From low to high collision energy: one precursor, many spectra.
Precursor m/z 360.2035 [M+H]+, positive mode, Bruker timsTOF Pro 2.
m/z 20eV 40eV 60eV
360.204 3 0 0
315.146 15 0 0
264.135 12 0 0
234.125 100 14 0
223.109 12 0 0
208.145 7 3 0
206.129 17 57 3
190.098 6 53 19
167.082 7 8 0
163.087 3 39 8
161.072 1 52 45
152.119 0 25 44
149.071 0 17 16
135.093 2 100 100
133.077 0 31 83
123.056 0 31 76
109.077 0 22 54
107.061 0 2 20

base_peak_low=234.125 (C12H16N3O2+); base_peak_high=135.093 (C8H11N2+)
FORMULA: C18H25N5O3
SMILES: CCc1onc(C)c1NC(=O)C1CC(=O)N(CC)C1c1cnn(C)c1C
